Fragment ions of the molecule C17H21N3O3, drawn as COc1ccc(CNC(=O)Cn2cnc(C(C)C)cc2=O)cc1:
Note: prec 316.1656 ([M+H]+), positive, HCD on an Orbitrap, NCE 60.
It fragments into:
105.0691	3
121.0652	33
133.0755	7
139.0871	6
163.0384	3
258.1049	4
260.1005	100
316.1633	8
